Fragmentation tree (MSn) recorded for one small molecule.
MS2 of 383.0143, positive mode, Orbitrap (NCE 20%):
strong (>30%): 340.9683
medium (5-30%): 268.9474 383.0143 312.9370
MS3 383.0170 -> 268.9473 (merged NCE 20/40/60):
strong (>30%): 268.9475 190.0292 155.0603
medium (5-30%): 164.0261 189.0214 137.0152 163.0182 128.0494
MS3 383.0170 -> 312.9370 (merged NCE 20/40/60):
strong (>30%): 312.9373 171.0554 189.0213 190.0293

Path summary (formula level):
C16H17BrClN2O2+ -(C6H10O2)-> C10H7BrClN2+
C16H17BrClN2O2+ -(C5H10)-> C11H7BrClN2O2+
adduct	[M+H-H2O]+
formula	C16H18BrClN2O3
smiles	CCOC(=O)c1nc(Br)n(C(C)C)c1C(O)c1ccc(Cl)cc1
